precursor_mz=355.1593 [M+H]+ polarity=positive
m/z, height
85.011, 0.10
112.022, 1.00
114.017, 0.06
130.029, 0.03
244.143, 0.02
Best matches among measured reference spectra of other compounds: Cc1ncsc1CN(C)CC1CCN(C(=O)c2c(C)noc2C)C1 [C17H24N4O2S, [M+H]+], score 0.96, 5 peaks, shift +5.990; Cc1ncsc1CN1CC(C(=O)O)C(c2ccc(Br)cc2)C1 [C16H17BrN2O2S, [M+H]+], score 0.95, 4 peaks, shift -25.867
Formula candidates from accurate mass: C20H28Cl2O (+0.9 ppm), C19H22N4OS (+1.7 ppm), C14H17F3N8 (-2.3 ppm), C9H20F2N10OS (+2.8 ppm), C15H30O5S2 (-4.1 ppm); 66 CHNOPSFCl formulas within 10 ppm
Best-fit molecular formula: C19H22N4OS
Best-matching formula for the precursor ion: C19H23N4OS+
Groups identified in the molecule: amide, tertiary amine, nitrile, benzene ring, pyrrolidine, thiazole
Structure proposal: Cc1ncsc1CN(C)CC1CCN(C(=O)c2ccc(C#N)cc2)C1
MS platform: Bruker timsTOF Pro 2
Collision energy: 40 eV
CCS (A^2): 186.1
